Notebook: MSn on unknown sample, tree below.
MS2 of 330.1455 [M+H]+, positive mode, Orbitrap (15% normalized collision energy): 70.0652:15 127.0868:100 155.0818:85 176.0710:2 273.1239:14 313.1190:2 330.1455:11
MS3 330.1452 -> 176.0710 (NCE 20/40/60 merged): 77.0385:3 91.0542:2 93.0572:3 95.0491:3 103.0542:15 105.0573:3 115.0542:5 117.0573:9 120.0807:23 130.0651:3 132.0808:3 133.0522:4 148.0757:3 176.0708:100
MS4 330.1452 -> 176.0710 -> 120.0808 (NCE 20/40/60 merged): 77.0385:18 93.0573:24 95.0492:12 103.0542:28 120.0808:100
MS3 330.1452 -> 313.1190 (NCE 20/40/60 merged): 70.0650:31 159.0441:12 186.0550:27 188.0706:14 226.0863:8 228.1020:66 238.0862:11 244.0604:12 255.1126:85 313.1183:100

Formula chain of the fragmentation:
C17H20N3O4+ -(C7H10N2O2)-> C10H10NO2+ -(C2O2)-> C8H10N+
C17H20N3O4+ -(H3N)-> C17H17N2O4+
Question: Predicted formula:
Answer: C17H19N3O4
Question: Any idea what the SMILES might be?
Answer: Cc1cc(=O)oc2cc(NC(=O)C3CCCN3C(=O)CN)ccc12
